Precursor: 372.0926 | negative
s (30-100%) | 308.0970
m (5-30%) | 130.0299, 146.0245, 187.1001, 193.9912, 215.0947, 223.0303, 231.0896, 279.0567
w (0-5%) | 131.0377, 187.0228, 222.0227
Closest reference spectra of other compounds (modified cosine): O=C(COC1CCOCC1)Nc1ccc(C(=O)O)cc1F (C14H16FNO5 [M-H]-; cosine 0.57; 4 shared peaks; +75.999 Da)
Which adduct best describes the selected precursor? [M-H]-
Possible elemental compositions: C14H14F3N5O4 (+0.2 ppm), C10H20ClN5O8 (-0.4 ppm), C16H20FNO6S (+0.9 ppm), C9H18ClF2N9OS (-3.4 ppm); 118 CHNOPSFCl formulas within 10 ppm
Assigned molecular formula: C16H20FNO6S
Fragment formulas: 279.0567 C13H13NO4S-; 131.0377 C8H5NO-; 130.0299 C8H4NO-
Structure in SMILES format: CCS(=O)(=O)c1ccc(F)c(C(=O)N(CC(=O)O)C2CCOCC2)c1
Instrument: Bruker timsTOF Pro 2
CE: 20/40/60 eV combined
Collision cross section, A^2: 180.7
